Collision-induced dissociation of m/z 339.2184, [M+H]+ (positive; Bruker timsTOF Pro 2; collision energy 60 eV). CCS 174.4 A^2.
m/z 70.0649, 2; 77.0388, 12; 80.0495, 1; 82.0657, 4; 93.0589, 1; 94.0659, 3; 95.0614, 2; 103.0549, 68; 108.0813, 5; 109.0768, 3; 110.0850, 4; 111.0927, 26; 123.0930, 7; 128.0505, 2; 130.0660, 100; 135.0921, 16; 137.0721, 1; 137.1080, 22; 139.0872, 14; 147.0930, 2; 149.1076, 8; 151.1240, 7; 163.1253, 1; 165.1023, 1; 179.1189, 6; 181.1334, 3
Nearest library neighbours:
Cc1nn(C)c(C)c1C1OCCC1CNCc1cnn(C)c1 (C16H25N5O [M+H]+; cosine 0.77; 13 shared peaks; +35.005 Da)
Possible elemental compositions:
C17H35FOS2 (-0.6 ppm), C20H26N4O (+1.4 ppm), C12H30N6O3S (+3.3 ppm), C20H31FOS (+9.3 ppm), C12H27FN6O4 (+9.9 ppm); 26 CHNOPSFCl formulas within 10 ppm
Deduce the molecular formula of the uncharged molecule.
C20H26N4O
Ion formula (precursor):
C20H27N4O+
Exercise: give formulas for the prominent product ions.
149.1076 C9H13N2+, 139.0872 C7H11N2O+, 137.1080 C8H13N2+, 135.0921 C8H11N2+, 130.0660 C9H8N+, 111.0927 C6H11N2+, 103.0549 C8H7+, 77.0388 C6H5+
Structure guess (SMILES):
Cc1nn(C)c(C)c1C1OCCC1CNC(C)c1ccc(C#N)cc1
Which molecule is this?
4-[1-({[2-(1,3,5-trimethyl-1H-pyrazol-4-yl)oxolan-3-yl]methyl}amino)ethyl]benzonitrile
